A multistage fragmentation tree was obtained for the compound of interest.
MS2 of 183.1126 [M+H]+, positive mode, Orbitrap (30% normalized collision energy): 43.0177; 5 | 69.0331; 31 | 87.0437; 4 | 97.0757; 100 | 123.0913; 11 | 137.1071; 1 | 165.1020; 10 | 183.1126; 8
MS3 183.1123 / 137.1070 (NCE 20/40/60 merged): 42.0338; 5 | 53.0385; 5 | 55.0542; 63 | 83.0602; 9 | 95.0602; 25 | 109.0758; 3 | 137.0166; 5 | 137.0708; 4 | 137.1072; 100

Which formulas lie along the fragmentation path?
C9H15N2O2+, minus CH2O2 gives C8H13N2+
1. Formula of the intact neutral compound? C9H14N2O2
2. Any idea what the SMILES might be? Cc1cc(C)n(C(C)CC(=O)O)n1
